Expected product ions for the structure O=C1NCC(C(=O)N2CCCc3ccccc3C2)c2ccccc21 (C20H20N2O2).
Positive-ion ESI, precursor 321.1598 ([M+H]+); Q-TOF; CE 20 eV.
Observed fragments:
strong (>30%) | 292.134
medium (5-30%) | 321.160	162.056	131.086
Collision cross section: 173.6
